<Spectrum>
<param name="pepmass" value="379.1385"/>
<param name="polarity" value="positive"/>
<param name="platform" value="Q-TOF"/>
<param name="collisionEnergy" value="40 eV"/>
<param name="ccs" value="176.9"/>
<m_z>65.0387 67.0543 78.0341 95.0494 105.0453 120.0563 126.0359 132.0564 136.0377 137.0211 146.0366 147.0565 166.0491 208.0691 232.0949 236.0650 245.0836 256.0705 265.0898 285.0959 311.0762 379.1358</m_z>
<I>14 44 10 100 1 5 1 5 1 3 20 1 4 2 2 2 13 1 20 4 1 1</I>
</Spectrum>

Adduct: [M+H]+
Neutral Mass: 378.1304
Formula: C18H17F3N4O2
Smiles: CC(C)C#CC(=O)N1CCC(c2nc(-c3ccccn3)no2)(C(F)(F)F)C1
